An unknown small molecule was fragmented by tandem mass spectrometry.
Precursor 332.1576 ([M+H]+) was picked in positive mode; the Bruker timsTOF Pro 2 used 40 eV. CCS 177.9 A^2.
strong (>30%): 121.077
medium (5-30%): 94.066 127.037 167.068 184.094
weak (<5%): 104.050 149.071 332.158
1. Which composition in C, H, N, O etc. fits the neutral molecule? C18H19F2N3O
2. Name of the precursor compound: 4-{3-[(2,4-difluorophenyl)methyl]azetidine-1-carbonyl}-4,5,6,7-tetrahydro-1H-indazole
3. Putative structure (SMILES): c1cc(F)cc(F)c1CC1CN(C(=O)C2CCCc3[nH]ncc32)C1
